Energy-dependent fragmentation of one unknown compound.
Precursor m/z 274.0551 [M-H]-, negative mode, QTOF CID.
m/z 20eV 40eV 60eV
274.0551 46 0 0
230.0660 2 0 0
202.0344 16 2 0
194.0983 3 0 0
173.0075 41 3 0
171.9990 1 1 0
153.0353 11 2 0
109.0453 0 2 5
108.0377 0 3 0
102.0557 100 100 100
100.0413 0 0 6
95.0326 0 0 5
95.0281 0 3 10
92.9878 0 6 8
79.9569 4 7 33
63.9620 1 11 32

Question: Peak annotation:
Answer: 202.0344 C8H9FNO2S-, 173.0075 C7H6FO2S-, 102.0557 C4H8NO2-, 79.9569 O3S-, 63.9620 O2S-
Question: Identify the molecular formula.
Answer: C11H14FNO4S
Question: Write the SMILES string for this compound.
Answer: CC(C(=O)O)N(C)S(=O)(=O)Cc1ccc(F)cc1
Question: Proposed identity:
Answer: 2-[N-methyl(4-fluorophenyl)methanesulfonamido]propanoic acid
